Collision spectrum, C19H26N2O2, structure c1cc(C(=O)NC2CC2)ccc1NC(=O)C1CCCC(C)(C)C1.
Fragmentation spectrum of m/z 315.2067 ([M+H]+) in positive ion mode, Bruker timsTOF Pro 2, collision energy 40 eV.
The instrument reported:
mz_array = [69.069, 92.050, 111.117, 120.045, 121.029]
intensity_array = [0.06, 0.09, 0.09, 1.00, 0.03]
ann = ["C5H9+", "C6H6N+", "C8H15+", "C7H6NO+", ""]
Collision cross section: 192.4
